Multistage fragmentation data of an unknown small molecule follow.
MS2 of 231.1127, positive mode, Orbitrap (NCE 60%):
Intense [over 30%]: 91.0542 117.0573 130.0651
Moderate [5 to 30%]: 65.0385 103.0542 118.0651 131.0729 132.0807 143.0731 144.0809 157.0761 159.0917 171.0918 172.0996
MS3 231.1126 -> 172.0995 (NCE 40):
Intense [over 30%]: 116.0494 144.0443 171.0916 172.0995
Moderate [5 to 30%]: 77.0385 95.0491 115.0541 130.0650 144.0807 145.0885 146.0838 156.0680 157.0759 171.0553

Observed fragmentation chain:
C13H15N2O2+ -(C2H3O2)-> C11H12N2+
1. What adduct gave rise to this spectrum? [M+H]+
2. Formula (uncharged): C13H14N2O2
3. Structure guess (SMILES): CCc1c(C(=O)O)cnn1-c1ccccc1C
4. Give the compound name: 5-ethyl-1-(2-methylphenyl)-1H-pyrazole-4-carboxylic acid
